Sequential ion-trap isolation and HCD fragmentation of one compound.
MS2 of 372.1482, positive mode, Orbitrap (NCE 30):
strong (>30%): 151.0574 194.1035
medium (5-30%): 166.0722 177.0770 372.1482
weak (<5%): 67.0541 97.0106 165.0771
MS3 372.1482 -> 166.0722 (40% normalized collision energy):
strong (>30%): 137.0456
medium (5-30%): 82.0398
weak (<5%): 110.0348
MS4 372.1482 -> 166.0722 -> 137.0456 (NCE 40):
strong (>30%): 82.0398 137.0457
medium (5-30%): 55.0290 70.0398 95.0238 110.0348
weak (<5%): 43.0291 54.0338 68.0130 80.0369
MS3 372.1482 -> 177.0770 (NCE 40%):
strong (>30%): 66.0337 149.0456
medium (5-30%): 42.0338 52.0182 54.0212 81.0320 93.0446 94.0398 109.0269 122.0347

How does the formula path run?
C18H22N5O2S+ -(C12H14OS)-> C6H8N5O+ -(CH3N)-> C5H5N4O+
C18H22N5O2S+ -(C10H13NOS)-> C8H9N4O+
Note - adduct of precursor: [M+H]+
What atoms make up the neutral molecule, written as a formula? C18H21N5O2S
Q: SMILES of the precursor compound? CCOc1nccn2c(CNC(=O)C3(c4cccs4)CCCC3)nnc12
